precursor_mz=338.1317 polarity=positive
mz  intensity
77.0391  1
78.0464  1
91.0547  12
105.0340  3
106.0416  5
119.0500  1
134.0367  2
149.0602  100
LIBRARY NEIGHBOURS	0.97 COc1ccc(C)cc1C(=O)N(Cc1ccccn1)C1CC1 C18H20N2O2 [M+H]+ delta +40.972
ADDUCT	[M+H]+
FORMULA	C16H17F2N3O3
PRECURSOR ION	C16H18F2N3O3+
DIAGNOSTIC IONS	105.0340 = benzoyl
GROUPS	amide; methoxy; benzene ring
SMILES	COc1cc(C)ccc1C(=O)NC1(c2noc(C(F)F)n2)CCC1
INSTRUMENT	Bruker timsTOF Pro 2
COLLISION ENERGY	stepped 20/40/60 eV
CCS	176.8
